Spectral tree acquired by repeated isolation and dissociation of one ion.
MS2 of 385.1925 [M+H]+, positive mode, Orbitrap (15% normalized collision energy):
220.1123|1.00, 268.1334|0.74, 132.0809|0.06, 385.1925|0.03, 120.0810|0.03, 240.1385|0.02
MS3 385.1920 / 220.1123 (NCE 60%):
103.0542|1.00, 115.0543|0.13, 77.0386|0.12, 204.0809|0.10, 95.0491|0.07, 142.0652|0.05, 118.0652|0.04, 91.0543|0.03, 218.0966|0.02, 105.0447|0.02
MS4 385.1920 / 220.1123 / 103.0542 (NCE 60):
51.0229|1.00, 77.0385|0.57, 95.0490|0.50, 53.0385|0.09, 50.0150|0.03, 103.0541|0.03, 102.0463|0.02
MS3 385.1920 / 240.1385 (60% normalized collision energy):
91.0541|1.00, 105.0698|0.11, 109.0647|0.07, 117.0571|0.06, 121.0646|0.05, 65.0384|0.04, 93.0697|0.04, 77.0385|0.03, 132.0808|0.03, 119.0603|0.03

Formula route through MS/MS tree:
C25H25N2O2+, minus C9H11NO2 gives C16H14N+, minus C8H7N gives C8H7+
C25H25N2O2+, minus C9H7NO gives C16H18NO+
FORMULA	C25H24N2O2
SMILES	Cc1ccccc1OCC(=O)NCC(c1ccccc1)c1c[nH]c2ccccc12
